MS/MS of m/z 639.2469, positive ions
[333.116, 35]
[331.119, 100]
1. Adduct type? [2M+Na]+
2. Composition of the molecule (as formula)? C16H21ClN2O2
3. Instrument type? Bruker timsTOF Pro 2
4. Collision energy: 20/40/60 eV combined
5. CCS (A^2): 238.6
